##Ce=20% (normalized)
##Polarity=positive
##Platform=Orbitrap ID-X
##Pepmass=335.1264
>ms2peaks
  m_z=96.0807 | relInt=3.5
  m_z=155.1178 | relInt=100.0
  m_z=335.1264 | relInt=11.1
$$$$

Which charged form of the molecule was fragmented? [M+H]+. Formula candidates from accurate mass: C16H19ClN4O2 (-1.6 ppm), C9H16ClFN10O (+3.0 ppm), C13H19F5O4 (-3.7 ppm); 40 CHNOPSFCl formulas within 5 ppm. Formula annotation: C16H19ClN4O2. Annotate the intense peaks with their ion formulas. 155.1178 C8H15N2O+, 96.0807 C6H10N+. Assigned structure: o1nc(-c2ccc(Cl)cc2)nc1CN1CCCC(NC(C)=O)C1.
